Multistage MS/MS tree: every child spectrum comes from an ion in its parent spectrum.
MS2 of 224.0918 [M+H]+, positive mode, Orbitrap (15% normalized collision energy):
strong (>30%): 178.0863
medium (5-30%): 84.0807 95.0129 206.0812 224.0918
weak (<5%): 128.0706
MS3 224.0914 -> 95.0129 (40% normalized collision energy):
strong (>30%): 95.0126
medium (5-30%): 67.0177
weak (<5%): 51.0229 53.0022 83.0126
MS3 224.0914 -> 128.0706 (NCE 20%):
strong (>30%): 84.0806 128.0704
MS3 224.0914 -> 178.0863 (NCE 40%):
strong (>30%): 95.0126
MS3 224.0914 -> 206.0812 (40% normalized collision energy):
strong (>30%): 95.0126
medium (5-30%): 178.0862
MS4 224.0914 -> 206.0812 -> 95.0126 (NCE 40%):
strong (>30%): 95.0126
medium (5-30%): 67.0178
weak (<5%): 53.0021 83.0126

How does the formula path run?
C11H14NO4+ -(C6H11NO2)-> C5H3O2+
C11H14NO4+ -(C5H4O2)-> C6H10NO2+
C11H14NO4+ -(CH2O2)-> C10H12NO2+
C11H14NO4+ -(H2O)-> C11H12NO3+ -(C6H9NO)-> C5H3O2+
{"formula": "C11H13NO4", "smiles": "O=C(O)C1CCCCN1C(=O)c1ccco1"}
